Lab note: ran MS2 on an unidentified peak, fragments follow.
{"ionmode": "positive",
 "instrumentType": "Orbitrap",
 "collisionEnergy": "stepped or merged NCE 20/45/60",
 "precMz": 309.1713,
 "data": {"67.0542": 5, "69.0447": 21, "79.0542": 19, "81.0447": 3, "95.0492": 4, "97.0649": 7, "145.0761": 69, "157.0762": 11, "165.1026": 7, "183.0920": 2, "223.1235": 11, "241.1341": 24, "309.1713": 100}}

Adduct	[M+H]+
Neutral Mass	308.1637
Fragments	241.1341 C15H17N2O+, 145.0761 C9H9N2+, 69.0447 C3H5N2+
Formula	C18H20N4O
Rdbe	11
Groups	alcohol, aniline nitrogen, benzene ring, pyridine, pyrazole
Smiles	c1(NC2CC(Cn3cccn3)CC2O)ccnc2ccccc12
